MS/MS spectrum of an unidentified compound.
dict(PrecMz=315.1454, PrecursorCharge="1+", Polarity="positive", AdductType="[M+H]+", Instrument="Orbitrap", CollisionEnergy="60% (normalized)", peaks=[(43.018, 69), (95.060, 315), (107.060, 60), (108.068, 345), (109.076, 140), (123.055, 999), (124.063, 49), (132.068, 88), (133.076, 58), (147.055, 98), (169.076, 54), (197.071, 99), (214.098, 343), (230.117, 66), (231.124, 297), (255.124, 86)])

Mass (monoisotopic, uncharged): 314.1379. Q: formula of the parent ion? C16H19N4O3+. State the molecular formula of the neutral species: C16H18N4O3. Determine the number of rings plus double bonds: 10. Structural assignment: CC(=O)Nc1ccc(Oc2ccc(NC(C)=O)c(N)c2)cc1N. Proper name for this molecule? N-{4-[4-(acetylamino)-3-aminophenoxy]-2-aminophenyl}acetamide.
